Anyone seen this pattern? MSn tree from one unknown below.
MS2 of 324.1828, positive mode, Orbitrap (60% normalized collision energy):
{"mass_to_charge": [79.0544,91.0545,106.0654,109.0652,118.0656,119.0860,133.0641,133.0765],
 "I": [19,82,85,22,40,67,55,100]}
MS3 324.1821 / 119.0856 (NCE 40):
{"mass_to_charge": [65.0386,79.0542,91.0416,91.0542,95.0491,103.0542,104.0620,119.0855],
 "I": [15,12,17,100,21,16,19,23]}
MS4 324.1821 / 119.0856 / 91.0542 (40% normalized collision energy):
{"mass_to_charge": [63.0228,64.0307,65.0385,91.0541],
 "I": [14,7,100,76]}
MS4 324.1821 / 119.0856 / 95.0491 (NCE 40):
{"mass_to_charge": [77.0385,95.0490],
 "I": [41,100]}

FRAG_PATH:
C18H22N5O+, minus C9H11N5O gives C9H11+, minus C2H4 gives C7H7+
- How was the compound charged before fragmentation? [M+H]+
- Elemental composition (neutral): C18H21N5O
- Which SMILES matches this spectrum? Cc1ccc(-n2nnnc2NCC(O)c2cc(C)cc(C)c2)cc1
